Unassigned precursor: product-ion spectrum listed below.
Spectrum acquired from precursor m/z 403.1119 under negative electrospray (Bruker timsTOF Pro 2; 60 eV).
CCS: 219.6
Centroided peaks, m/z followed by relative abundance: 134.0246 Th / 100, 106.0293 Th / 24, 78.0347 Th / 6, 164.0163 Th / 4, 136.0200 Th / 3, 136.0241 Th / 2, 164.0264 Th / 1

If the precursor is [M-H]-, then M = 403.1119 + 1.0073 = 404.1192 Da.
Taking C23H20N2O3S from the 192 candidates at 10 ppm (-0.7 ppm error, RDBE 15).
With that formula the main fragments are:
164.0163 C8H6NOS-, loss of C15H13NO2
134.0246 C7H4NO2-, loss of C16H15NOS
106.0293 C6H4NO-, loss of C17H15NO2S
78.0347 C5H4N-, loss of C18H15NO3S
Bond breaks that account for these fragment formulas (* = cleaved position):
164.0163 *N1C(=O)CSc2ccccc21
134.0246 *Oc1ccc(NC(*)=O)cc1
106.0293 *Nc1ccc(O*)cc1
Compound: c1cc(NC(=O)CN2C(=O)CSc3ccccc32)ccc1OCc1ccccc1; Formula: C23H20N2O3S
